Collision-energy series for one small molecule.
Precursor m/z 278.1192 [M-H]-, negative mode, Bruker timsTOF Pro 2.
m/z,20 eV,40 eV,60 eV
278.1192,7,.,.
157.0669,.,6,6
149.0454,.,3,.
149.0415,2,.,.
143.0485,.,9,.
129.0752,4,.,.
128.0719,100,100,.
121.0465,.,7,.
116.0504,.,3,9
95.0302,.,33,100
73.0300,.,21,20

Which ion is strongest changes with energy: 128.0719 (C6H10NO2-) at the low end, 95.0302 (C6H4F-) at the high end.
Question: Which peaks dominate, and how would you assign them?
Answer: 128.0719 C6H10NO2-, 95.0302 C6H4F-, 73.0300 C3H5O2-
Question: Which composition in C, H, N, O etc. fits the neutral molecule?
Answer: C15H18FNO3
Question: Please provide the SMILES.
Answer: CC(C(=O)O)N(C(=O)CCc1ccccc1F)C1CC1
